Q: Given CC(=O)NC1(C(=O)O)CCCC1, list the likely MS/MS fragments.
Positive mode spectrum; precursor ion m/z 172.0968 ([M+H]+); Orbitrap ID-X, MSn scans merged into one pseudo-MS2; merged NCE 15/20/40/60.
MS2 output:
# +++, over 30%
84.0807
# ++, 5 to 30%
130.0860,67.0542,126.0910,43.0179
# +, up to 5%
41.0386,172.0965,56.0495,154.0859,65.0386
